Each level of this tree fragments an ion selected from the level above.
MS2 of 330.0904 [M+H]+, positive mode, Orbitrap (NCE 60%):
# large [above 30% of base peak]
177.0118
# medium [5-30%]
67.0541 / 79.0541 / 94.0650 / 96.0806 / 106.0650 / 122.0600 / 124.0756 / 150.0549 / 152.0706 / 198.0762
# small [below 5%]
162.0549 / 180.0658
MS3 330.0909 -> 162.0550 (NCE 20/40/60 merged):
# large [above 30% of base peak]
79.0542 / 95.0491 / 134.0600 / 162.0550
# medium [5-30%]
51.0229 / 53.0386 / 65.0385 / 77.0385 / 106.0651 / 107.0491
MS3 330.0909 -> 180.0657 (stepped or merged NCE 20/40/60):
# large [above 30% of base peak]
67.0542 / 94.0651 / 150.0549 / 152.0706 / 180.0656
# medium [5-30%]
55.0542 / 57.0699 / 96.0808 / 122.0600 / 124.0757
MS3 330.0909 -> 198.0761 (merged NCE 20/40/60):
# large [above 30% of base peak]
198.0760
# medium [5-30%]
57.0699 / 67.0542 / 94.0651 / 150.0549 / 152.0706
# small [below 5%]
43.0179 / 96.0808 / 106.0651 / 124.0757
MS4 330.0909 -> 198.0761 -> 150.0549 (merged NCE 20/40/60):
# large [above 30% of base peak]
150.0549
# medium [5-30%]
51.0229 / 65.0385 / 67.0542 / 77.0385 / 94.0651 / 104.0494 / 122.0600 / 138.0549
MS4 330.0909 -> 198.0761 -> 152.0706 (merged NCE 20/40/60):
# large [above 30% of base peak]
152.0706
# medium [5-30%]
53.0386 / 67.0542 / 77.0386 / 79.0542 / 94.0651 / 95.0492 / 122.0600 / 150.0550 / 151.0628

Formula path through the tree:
C16H16N3O3S+ -(C7H8N2OS)-> C9H8NO2+
C16H16N3O3S+ -(C7H6N2S)-> C9H10NO3+
- Candidate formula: C16H15N3O3S
- Connectivity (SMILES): O=C(Nc1ccc2ncsc2c1)c1coc(C2CCOCC2)n1
- Substance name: N-(1,3-benzothiazol-6-yl)-2-(oxan-4-yl)-1,3-oxazole-4-carboxamide
